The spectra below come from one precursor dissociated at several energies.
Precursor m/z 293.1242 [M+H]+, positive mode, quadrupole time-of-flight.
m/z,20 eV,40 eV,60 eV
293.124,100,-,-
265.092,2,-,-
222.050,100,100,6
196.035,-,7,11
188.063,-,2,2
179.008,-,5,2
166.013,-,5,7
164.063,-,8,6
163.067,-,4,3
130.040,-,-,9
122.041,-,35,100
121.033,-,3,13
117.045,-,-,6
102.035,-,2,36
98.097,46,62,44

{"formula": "C14H17FN4S", "smiles": "N1(CCSc2nnc(-c3ccccc3F)[nH]2)CCCC1"}
